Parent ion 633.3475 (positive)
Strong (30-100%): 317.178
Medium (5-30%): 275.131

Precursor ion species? [2M+H]+
Which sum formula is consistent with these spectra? C17H21FN4O
Write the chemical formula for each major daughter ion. 275.131 C14H16FN4O+
Detected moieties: tertiary amine, nitrile, urea, benzene ring, piperidine, aryl fluoride
Proposed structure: CC(C)N1C(=O)NC2CN(Cc3cc(F)ccc3C#N)CCC21
Compound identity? 2-{[(3aR,7aS)-2-oxo-1-(propan-2-yl)-octahydro-1H-imidazo[4,5-c]pyridin-5-yl]methyl}-4-fluorobenzonitrile
MS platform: Bruker timsTOF Pro 2
Collision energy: 40 eV
CCS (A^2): 243.0
